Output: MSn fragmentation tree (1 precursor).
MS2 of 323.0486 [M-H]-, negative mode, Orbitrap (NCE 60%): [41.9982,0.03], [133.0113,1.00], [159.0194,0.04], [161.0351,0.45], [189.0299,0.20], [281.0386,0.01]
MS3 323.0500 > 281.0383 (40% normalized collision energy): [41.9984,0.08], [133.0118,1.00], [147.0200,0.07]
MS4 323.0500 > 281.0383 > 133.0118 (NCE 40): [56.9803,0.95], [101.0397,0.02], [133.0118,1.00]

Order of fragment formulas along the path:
C17H11N2O3S- -(C2H2O)-> C15H9N2O2S- -(C7H4N2O2)-> C8H5S-
1. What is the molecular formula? C17H12N2O3S
2. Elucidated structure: O=C1COc2ccc(NC(=O)c3cc4ccccc4s3)cc2N1
